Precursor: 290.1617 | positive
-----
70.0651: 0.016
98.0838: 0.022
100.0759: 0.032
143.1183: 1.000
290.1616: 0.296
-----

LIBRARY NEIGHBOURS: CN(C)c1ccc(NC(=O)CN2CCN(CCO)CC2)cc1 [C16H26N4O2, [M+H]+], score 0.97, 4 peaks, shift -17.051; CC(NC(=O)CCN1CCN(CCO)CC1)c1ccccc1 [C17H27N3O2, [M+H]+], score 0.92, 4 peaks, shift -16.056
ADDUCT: [M+H]+
CANDIDATE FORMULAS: C14H19N5O2 (+1.9 ppm), C12H24N3O3P (-3.8 ppm), C11H23ClF3N3 (+4.0 ppm); 12 CHNOPSFCl formulas within 10 ppm
FORMULA: C14H19N5O2
PRECURSOR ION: C14H20N5O2+
FRAGMENTS: 143.1183 C7H15N2O+, 100.0759 C5H10NO+
SMILES: OCCN1CCN(Cc2nc(-c3cccnc3)no2)CC1
NAME: 2-(4-{[3-(pyridin-3-yl)-1,2,4-oxadiazol-5-yl]methyl}piperazin-1-yl)ethan-1-ol
INSTRUMENT: Bruker timsTOF Pro 2
COLLISION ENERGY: 20 eV
CCS: 173.5
